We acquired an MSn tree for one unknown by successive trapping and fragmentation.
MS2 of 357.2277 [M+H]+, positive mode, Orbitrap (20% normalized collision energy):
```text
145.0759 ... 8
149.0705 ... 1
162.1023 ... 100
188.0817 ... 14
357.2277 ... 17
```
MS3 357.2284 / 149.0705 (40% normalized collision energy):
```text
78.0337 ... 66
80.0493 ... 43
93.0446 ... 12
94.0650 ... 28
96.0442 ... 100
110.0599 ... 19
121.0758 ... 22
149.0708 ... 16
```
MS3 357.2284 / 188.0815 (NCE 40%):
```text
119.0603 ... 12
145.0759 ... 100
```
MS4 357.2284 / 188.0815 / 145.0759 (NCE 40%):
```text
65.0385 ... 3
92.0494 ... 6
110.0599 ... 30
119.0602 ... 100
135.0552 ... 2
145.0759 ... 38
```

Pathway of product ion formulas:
C20H29N4O2+, minus C10H19NO gives C10H10N3O+, minus CHNO gives C9H9N2+
formula: C20H28N4O2
smiles: Cc1ccc2nc(CNC(=O)NC3CCC4(CCOCC4)CC3)cn2c1
